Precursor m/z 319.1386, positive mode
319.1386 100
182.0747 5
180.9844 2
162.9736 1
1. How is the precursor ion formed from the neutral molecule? [M+H]+
2. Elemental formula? C16H19FN4S
3. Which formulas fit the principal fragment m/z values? 182.0747 C8H12N3S+
4. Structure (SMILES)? CSc1ncc(C)c(N2CCN(c3ccc(F)cc3)CC2)n1
5. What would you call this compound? 4-[4-(4-fluorophenyl)piperazin-1-yl]-5-methyl-2-(methylsulfanyl)pyrimidine
6. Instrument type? Orbitrap ID-X
7. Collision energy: NCE 20%
